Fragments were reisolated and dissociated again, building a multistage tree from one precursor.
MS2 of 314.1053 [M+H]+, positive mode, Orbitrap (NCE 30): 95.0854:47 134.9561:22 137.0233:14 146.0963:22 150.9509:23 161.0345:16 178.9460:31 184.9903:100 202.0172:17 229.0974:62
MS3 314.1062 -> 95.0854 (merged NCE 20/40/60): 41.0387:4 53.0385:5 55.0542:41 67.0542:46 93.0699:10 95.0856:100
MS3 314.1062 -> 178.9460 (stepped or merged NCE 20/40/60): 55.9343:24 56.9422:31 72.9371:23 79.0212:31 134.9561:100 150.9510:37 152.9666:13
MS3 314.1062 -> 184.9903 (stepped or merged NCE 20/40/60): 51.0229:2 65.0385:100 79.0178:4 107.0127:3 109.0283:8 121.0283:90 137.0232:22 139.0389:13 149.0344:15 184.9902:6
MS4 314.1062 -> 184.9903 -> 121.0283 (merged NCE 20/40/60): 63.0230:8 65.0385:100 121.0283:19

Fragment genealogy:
C14H20NO5S+ -(C7H9NO5S)-> C7H11+
C14H20NO5S+ -(C7H15NO)-> C7H5O4S+ -(O2S)-> C7H5O2+
Formula: C14H19NO5S
Smiles: CC(C)C(C)CC(=O)NS(=O)(=O)c1ccc2c(c1)OCO2
